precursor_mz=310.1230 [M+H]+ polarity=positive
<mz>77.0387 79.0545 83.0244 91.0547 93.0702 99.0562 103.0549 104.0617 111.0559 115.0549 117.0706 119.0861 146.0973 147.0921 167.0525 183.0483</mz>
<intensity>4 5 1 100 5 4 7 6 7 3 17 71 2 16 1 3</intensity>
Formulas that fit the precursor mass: C14H19N3O3S (+3.3 ppm), C12H21F2N3S2 (+4.0 ppm), C13H21ClFNO4 (+4.6 ppm); 39 CHNOPSFCl formulas within 10 ppm
What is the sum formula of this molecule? C14H19N3O3S
Equivalents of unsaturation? 7
What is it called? N-[2-(3-methyl-1,2,4-oxadiazol-5-yl)ethyl]-4-(propan-2-yl)benzene-1-sulfonamide
Top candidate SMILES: Cc1noc(CCNS(=O)(=O)c2ccc(C(C)C)cc2)n1
MS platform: Bruker timsTOF Pro 2
Which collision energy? 40 eV
Collision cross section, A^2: 173.9
